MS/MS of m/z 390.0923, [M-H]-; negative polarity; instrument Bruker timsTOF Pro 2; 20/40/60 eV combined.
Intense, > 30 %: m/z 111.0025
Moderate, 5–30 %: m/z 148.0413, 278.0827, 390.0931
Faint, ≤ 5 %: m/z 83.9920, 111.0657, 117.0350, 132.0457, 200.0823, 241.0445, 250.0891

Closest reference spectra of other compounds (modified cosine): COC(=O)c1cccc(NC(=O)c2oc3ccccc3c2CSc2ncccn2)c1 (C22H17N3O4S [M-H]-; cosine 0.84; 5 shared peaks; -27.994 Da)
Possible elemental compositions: C21H17N3O3S (+1.3 ppm), C18H15F2N3O5 (+4.1 ppm), C11H15F6N7S (-4.6 ppm), C14H19F5NO4P (+6.1 ppm), C11H20F3N5O3S2 (+9.2 ppm); 156 CHNOPSFCl formulas within 10 ppm
Proposed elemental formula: C21H17N3O3S
Propose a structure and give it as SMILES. Cc1ccc(NC(=O)c2oc3ccccc3c2CSc2ncccn2)c(O)c1
